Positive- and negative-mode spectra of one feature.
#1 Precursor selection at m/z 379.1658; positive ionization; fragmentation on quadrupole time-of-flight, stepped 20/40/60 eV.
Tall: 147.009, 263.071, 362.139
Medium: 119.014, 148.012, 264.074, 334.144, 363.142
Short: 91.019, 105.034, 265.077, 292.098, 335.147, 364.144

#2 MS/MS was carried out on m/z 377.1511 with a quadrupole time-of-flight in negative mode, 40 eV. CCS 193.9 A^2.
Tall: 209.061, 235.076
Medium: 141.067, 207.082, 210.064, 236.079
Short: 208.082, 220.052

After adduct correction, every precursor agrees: 378.1585 from 379.1658 as [M+H]+; 378.1584 from 377.1511 as [M-H]-.
Q: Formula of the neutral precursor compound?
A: C22H22N2O4
Q: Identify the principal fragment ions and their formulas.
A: from the [M-H]- precursor, 235.076 C16H11O2-, 207.082 C15H11O-, 141.067 C6H9N2O2-
Q: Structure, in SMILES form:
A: Cc1c(-c2ccccc2)oc2c(C(=O)NCC(C)(C)C(N)=O)cccc2c1=O
